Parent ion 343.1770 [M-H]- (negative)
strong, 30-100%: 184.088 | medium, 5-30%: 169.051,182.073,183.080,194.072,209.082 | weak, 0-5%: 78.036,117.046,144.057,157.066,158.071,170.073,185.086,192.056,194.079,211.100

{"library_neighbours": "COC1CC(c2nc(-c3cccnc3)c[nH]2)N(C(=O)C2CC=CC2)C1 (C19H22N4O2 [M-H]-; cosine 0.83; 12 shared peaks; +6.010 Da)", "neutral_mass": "344.1848", "formula": "C18H24N4O3", "fragments": "209.082 C12H9N4-, 194.072 C12H8N3-, 184.088 C11H10N3-, 182.073 C11H8N3-, 169.051 C9H5N4-", "name": "3-hydroxy-1-[(2S,4R)-4-methoxy-2-[4-(pyridin-3-yl)-1H-imidazol-2-yl]pyrrolidin-1-yl]-3-methylbutan-1-one", "smiles": "COC1CC(c2nc(-c3cccnc3)c[nH]2)N(C(=O)CC(C)(C)O)C1", "instrument": "Bruker timsTOF Pro 2", "collision_energy": "60 eV", "ccs": "195.5"}
